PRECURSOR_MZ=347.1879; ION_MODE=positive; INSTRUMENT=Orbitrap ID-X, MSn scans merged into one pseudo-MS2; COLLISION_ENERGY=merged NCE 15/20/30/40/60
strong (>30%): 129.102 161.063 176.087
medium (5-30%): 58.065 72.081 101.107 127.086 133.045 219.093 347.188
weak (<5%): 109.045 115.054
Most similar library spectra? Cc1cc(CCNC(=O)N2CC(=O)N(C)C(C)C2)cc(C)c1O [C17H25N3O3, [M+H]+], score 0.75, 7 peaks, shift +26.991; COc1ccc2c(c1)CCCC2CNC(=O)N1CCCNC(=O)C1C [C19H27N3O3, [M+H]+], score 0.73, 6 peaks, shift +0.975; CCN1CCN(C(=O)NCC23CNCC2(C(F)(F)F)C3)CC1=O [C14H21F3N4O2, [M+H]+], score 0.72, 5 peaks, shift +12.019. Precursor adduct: [M+H]+. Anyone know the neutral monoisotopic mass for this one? 346.1805. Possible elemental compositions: C18H23FN4O2 (+0.3 ppm), C10H27FN6O4S (+2.2 ppm), C12H29Cl2FN6 (-2.5 ppm); 23 CHNOPSFCl formulas within 5 ppm. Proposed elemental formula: C18H23FN4O2. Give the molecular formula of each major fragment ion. 219.093 C12H12FN2O+; 176.087 C11H11FN+; 161.063 C10H8FN+; 133.045 C9H6F+; 129.102 C6H13N2O+; 101.107 C5H13N2+; 72.081 C4H10N+; 58.065 C3H8N+. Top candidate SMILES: CC1CN(C(=O)NCCc2cn(C)c3cc(F)ccc23)CC(=O)N1C.
